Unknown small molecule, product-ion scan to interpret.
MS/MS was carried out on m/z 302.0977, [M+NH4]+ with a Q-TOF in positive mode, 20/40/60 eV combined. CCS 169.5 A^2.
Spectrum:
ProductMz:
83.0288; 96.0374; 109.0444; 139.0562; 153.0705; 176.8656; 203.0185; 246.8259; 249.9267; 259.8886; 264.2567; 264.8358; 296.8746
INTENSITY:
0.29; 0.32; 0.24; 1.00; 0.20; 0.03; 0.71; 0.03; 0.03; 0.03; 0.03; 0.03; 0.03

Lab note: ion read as [M+NH4]+, so M = 302.0977 - 18.0338 = 284.0639 Da.
Elemental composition C12H13FN2O3S (+2.8 ppm, RDBE 7), picked from 47 formulas within 10 ppm.
My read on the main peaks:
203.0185 C8H8FO3S+, loss of C4H9N3
139.0562 C8H8FO+, loss of C4H9N3O2S
109.0444 C7H6F+, loss of C5H11N3O3S; fluorobenzyl
96.0374 C6H5F+, loss of C6H12N3O3S
Substructures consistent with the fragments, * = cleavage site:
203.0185 *S(=O)(=O)c1ccc(OC)c(F)c1C
139.0562 *c1ccc(OC)c(F)c1C
109.0444 *c1ccc(*)c(F)c1C
Here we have N-(1-cyanocyclopropyl)-3-fluoro-4-methoxy-2-methylbenzene-1-sulfonamide, C12H13FN2O3S, whose SMILES is COc1ccc(S(=O)(=O)NC2(C#N)CC2)c(C)c1F.
